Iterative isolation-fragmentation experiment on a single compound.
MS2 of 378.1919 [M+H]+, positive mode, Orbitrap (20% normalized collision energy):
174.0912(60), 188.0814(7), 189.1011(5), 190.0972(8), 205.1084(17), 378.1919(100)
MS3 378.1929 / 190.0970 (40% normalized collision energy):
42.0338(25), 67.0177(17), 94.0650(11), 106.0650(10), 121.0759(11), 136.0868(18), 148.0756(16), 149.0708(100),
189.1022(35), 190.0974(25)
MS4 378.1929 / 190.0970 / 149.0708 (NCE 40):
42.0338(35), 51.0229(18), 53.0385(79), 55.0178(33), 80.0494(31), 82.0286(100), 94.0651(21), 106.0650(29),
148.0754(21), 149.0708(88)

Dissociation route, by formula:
C21H24N5O2+, minus C11H12N2O gives C10H12N3O+, minus C2H3N gives C8H9N2O+
Q: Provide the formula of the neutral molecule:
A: C21H23N5O2
Q: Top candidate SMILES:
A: C1(=O)CCc2cc(C(C)NC(=O)c3cc4c(C)nn(C)c4nc3C)ccc2N1
